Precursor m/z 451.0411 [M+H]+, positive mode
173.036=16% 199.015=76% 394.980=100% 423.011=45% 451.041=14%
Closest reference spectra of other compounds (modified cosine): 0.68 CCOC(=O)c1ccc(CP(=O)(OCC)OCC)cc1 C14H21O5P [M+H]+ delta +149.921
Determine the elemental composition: C19H20BrN2O4P
Fragment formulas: 423.011 C17H17BrN2O4P+, 394.980 C15H13BrN2O4P+
Losses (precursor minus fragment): C2H4 (ethylene) to 423.011
Name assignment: Ibrolipim
Suggested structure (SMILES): CCOP(=O)(Cc1ccc(C(=O)Nc2ccc(Br)cc2C#N)cc1)OCC
MS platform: Orbitrap ID-X
Collision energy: NCE 20%
